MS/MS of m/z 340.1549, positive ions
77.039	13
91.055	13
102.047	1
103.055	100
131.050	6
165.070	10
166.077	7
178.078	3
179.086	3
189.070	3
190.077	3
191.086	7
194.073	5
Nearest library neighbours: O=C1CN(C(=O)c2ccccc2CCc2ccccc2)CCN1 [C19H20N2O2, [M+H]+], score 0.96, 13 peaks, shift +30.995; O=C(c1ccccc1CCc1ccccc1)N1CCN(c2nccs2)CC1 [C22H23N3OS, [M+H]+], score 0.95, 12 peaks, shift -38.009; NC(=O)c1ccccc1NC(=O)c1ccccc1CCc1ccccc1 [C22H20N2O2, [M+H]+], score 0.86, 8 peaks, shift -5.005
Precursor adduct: [M+H]+
Possible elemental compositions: C20H21NO4 (+1.7 ppm), C12H26ClN5O2S (-5.8 ppm), C10H20ClF2N9 (-6.5 ppm), C13H26FN3O2S2 (+7.6 ppm); 46 CHNOPSFCl formulas within 10 ppm
Empirical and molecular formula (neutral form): C20H21NO4
Major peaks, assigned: 103.055 C8H7+, 91.055 C7H7+, 77.039 C6H5+
Identify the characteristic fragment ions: 91.055 = benzyl/tropylium; 77.039 = phenyl
Substructures: carboxylic acid; amide; benzene ring; morpholine
Enter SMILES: O1CCN(C(=O)c2ccccc2CCc2ccccc2)CC1C(=O)O
Instrument: Bruker timsTOF Pro 2
Which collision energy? 60 eV
Collision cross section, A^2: 174.3
